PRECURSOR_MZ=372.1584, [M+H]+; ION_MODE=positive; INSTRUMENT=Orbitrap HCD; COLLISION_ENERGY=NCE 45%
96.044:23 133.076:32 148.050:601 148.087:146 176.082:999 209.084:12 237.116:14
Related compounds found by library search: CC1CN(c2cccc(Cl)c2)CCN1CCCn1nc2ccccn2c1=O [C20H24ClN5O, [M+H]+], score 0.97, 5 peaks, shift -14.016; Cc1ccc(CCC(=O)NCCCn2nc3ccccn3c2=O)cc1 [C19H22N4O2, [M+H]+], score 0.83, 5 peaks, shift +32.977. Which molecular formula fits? C19H22ClN5O. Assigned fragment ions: 176.082 C9H10N3O+; 148.087 C8H10N3+; 148.050 C7H6N3O+; 133.076 C8H9N2+. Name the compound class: Piperazines. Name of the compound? trazodone. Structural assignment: O=c1n(CCCN2CCN(c3cccc(Cl)c3)CC2)nc2ccccn12.
